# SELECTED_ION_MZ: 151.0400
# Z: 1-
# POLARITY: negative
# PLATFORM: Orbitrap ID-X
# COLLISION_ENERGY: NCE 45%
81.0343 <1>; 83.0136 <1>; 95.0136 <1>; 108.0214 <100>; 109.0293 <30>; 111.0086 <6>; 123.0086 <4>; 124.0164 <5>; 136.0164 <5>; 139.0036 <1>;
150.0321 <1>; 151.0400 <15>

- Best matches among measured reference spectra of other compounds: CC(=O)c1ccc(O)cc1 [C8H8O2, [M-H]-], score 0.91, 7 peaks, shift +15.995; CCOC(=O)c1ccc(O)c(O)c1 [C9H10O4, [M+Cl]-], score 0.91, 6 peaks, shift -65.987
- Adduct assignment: [M-H]-
- Give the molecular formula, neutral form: C8H8O3
- Fragment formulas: 136.0164 C7H4O3-; 109.0293 C6H5O2-; 108.0214 C6H4O2-
- What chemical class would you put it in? Organooxygen compounds / Carbonyl compounds
- Please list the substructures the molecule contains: ketone; phenol; benzene ring
- Proposed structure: CC(=O)c1ccc(O)c(O)c1
- What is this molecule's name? 3',4'-Dihydroxyacetophenone
- Organism(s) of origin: Picea obovata, Picea glauca
